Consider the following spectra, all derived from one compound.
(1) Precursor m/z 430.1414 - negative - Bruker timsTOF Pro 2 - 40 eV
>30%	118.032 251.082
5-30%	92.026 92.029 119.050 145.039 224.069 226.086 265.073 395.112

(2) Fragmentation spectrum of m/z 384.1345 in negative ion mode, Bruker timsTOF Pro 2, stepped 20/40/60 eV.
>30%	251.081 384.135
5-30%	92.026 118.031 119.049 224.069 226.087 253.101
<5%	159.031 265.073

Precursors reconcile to 385.1432 from 430.1414 as [M+HCOO]-, 385.1418 from 384.1345 as [M-H]-.
formula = C23H19N3O3
fragments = from the [M-H]- precursor, 251.081 C15H11N2O2-; 226.087 C14H12NO2-; 224.069 C14H10NO2-; 119.049 C8H7O-; 118.031 C7H4NO-
smiles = O=C(NCc1ccccc1)c1cccc(OCc2nnc(-c3ccccc3)o2)c1
name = N-benzyl-3-[(5-phenyl-1,3,4-oxadiazol-2-yl)methoxy]benzamide
